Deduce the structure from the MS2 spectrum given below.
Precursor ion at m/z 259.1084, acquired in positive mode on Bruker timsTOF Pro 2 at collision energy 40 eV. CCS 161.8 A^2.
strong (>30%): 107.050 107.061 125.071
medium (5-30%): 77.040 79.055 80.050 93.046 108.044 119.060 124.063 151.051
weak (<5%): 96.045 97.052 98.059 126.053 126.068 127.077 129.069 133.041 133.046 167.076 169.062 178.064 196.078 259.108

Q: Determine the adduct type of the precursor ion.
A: [M+H]+
Q: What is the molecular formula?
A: C14H14N2O3
Q: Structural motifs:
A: amide, phenol, benzene ring, pyridine
Q: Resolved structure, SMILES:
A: Cc1cc(NC(=O)Cc2ccccc2O)c[nH]c1=O
